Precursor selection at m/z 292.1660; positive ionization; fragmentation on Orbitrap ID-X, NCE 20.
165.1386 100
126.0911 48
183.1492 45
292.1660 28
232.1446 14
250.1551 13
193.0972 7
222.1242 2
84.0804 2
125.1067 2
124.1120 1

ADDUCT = [M+H]+
NEUTRAL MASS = 291.1583
CANDIDATE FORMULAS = C8H21N9OS (-0.9 ppm), C15H21N3O3 (+1.5 ppm), C12H22FN3O4 (-2.4 ppm); 7 CHNOPSFCl formulas within 5 ppm
FORMULA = C15H21N3O3
FRAGMENTS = 183.1492 C10H19N2O+; 165.1386 C10H17N2+; 126.0911 C7H12NO+
GROUPS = amide; pyrrolidine
SMILES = CC(=O)N(CC1CCCN1C(=O)Cc1ccon1)C1CC1
